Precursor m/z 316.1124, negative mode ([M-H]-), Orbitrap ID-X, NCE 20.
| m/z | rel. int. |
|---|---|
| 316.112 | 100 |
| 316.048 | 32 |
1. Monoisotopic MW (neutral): 317.1198
2. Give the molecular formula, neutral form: C16H19N3O2S
3. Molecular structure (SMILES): Cc1cccc(C(=O)Nc2ncc(CN3CCOCC3)s2)c1
